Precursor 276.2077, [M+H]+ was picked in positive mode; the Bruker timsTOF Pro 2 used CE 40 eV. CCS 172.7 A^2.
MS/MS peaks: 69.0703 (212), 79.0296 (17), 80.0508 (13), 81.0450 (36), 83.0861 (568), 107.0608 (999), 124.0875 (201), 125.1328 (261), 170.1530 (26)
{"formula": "C16H25N3O", "fragments": "125.1328 C9H17+, 107.0608 C6H7N2+, 83.0861 C6H11+", "smiles": "CC1CC(C(=O)NC(C)c2cnccn2)CC(C)(C)C1"}
